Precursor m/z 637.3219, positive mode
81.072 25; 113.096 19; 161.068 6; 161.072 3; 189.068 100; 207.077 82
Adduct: [2M+H]+
Formula: C17H22N2O4
Smiles: COC1CCCCC1OC(=O)c1cccc(N2CCNC2=O)c1
Instrument: Bruker timsTOF Pro 2
Collision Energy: 60 eV
Ccs: 247.3
